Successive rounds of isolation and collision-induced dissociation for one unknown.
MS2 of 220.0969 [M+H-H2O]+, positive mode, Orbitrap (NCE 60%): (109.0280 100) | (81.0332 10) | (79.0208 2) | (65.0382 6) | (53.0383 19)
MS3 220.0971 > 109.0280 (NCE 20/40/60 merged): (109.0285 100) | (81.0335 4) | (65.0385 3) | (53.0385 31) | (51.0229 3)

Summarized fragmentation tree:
C12H14NO3+ -(C6H9NO)-> C6H5O2+
Question: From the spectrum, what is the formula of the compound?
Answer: C12H15NO4
Question: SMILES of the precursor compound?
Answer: N(C(=O)c1occc1C)C1CCC(C(=O)O)C1
